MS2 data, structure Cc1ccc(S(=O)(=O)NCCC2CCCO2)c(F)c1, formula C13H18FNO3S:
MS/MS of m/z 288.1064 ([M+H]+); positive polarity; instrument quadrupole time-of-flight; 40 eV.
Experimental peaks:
strong (>30%): 81.0699 [C6H9+] 109.0451 [C7H6F+] 125.0401 173.0074 [C7H6FO2S+]
medium (5-30%): 77.0388 [C6H5+] 79.0542 [C6H7+] 83.0291 137.0513 [C4H11NO2S+]
